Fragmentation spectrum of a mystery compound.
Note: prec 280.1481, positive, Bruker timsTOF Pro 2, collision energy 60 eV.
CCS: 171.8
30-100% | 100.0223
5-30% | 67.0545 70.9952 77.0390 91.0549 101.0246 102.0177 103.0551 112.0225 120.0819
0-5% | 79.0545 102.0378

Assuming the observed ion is [M+H]+, M is 280.1481 - 1.0073 = 279.1408 Da.
Taking C14H21N3OS from the 17 candidates at 10 ppm (+1.0 ppm error, RDBE 6).
Fragment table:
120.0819 C8H10N+, loss of C6H12N2OS
112.0225 C5H6NS+, loss of C9H16N2O
100.0223 C4H6NS+, loss of C10H16N2O
91.0549 C7H7+, loss of C7H15N3OS
79.0545 C6H7+, loss of C8H15N3OS
77.0390 C6H5+, loss of C8H17N3OS
67.0545 C5H7+, loss of C9H15N3OS
Best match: Cc1ncc(CN(C)C(=O)NC(C2CC2)C2CC2)s1 [C14H21N3OS]
